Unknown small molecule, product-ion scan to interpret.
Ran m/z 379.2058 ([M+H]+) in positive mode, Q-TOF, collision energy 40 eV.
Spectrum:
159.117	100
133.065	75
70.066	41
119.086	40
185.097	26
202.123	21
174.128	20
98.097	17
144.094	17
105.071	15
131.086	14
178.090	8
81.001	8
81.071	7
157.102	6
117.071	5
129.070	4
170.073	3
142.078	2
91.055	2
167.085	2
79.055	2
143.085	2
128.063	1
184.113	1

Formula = C20H30N2O3S
Smiles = Cc1cccc(C)c1C1CCCN1C(=O)NCC1(S(C)(=O)=O)CCCC1
